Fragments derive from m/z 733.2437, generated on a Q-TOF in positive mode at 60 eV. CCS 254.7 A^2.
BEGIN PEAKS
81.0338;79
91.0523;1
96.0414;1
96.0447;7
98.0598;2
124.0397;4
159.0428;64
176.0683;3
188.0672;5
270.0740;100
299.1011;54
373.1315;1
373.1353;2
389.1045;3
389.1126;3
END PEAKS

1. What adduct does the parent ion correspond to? [2M+H]+
2. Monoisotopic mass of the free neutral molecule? 366.1191
3. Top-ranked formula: C18H17F3N2O3
4. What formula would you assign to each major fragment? 270.0740 C13H11F3NO2+, 96.0447 C5H6NO+, 81.0338 C5H5O+
5. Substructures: amide, lactam, benzene ring, furan, trifluoromethyl
6. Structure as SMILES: c1(C(NC(=O)C2CC(=O)N(Cc3ccco3)C2)C(F)(F)F)ccccc1
7. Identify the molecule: 1-[(furan-2-yl)methyl]-5-oxo-N-(2,2,2-trifluoro-1-phenylethyl)pyrrolidine-3-carboxamide
